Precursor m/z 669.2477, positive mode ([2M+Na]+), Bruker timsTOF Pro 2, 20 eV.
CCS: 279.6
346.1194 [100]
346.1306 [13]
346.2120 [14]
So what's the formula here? C17H22ClNO3
